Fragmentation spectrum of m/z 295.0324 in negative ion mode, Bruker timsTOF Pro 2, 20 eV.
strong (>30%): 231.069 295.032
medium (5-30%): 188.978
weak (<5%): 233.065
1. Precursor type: [M-H]-
2. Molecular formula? C13H13ClN2O2S
3. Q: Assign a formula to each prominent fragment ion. 188.978 C7H6ClO2S-
4. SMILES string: Cc1cc(S(=O)(=O)Nc2ncccc2C)ccc1Cl
